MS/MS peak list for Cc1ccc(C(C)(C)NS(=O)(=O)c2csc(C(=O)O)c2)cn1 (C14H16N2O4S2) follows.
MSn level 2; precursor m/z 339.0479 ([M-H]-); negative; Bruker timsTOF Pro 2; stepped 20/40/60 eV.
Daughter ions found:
77.9648 = 4
82.9954 = 5
92.0494 = 3
96.9984 = 2
146.9577 = 8
161.9689 = 100
295.0579 = 7
CCS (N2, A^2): 186.1
